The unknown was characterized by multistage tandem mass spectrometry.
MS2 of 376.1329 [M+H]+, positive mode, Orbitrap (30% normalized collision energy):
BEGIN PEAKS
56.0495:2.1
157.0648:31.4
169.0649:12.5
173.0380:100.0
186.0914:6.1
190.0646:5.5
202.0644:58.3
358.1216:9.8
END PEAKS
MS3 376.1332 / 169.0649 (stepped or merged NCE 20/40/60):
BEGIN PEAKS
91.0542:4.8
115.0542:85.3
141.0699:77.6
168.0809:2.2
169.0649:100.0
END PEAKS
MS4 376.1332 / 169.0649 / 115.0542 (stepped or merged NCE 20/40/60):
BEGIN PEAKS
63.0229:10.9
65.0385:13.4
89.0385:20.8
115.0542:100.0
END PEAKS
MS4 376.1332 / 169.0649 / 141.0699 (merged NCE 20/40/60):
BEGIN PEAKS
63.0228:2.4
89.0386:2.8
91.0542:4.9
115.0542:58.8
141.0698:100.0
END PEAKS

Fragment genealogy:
C18H22N3O4S+, minus C6H13N3O3S gives C12H9O+, minus C3H2O gives C9H7+
C18H22N3O4S+, minus C6H13N3O3S gives C12H9O+, minus CO gives C11H9+
FORMULA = C18H21N3O4S
SMILES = Cc1nn(C)c(C)c1S(=O)(=O)N1CCC2(CC1)OC(=O)c1ccccc12
